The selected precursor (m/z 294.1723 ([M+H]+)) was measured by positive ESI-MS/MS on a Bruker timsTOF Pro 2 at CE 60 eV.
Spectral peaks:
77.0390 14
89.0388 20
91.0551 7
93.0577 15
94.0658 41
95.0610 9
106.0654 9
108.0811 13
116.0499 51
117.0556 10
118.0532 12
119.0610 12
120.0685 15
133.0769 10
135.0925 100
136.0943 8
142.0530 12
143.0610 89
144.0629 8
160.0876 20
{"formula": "C17H19N5", "smiles": "Cc1cccc2ncnc(NC3CCCc4nn(C)cc43)c12", "name": "5-methyl-N-(2-methyl-4,5,6,7-tetrahydro-2H-indazol-4-yl)quinazolin-4-amine"}
